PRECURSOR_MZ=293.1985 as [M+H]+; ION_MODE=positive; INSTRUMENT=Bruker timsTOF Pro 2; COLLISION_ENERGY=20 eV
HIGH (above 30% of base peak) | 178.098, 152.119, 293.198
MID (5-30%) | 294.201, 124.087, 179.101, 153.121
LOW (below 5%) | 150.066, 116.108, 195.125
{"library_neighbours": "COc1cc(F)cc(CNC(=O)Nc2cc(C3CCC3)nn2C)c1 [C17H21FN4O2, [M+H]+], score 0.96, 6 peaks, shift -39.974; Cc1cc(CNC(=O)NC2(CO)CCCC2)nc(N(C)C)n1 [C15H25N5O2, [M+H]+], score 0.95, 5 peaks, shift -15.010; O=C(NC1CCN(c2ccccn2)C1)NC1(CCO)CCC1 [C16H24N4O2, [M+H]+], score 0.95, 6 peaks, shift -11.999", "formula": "C15H24N4O2", "fragments": "178.098 C9H12N3O+, 152.119 C8H14N3+, 124.087 C6H10N3+", "groups": "urea, pyrazole", "smiles": "Cn1nc(C2CCC2)cc1NC(=O)NC1(C)CCOCC1", "name": "3-(3-cyclobutyl-1-methyl-1H-pyrazol-5-yl)-1-(4-methyloxan-4-yl)urea"}
